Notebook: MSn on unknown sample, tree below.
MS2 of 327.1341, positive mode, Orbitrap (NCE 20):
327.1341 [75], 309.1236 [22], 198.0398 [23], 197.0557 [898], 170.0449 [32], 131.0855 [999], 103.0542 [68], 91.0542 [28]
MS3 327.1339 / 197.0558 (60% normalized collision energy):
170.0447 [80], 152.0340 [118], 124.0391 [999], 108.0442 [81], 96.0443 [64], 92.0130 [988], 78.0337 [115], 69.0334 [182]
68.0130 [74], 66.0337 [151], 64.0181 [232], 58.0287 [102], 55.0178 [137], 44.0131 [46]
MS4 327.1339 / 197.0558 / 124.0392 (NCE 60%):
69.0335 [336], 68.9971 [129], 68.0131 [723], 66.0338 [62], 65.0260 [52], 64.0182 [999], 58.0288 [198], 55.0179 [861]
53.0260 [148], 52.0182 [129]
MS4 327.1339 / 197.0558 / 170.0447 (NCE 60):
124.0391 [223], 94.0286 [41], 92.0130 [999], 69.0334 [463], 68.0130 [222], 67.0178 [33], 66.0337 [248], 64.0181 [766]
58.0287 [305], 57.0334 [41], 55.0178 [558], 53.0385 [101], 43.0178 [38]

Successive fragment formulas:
C18H19N2O4+, minus C10H10 gives C8H9N2O4+, minus C2H3NO2 gives C6H6NO2+
C18H19N2O4+, minus C10H10 gives C8H9N2O4+, minus CHN gives C7H8NO4+
What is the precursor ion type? [M+H]+. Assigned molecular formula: C18H18N2O4. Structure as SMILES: COc1cc(C(=O)O)nc(C(=O)NCC2(c3ccccc3)CC2)c1.
